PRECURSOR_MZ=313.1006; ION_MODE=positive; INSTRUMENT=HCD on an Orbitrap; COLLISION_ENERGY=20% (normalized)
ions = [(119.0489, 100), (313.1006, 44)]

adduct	[M+H]+
formula	C17H16N2O2S
precursor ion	C17H17N2O2S+
smiles	CCOc1ccc2nc(NC(=O)c3ccccc3C)sc2c1
name	N-(6-ethoxy-1,3-benzothiazol-2-yl)-2-methylbenzamide
